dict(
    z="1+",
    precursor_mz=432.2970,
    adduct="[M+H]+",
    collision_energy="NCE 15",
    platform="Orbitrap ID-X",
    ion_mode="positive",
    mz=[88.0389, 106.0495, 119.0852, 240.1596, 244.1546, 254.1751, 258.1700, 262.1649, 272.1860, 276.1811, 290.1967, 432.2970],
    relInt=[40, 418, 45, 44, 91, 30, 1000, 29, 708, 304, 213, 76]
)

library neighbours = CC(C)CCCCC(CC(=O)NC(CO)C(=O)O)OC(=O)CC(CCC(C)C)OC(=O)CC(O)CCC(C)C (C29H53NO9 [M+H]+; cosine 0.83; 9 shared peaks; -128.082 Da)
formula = C22H41NO7
groups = carboxylic acid; ester; amide; alcohol
smiles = CCC(C)CCC(O)CC(=O)OC(CCCCC(C)C)CC(=O)NC(CO)C(=O)O
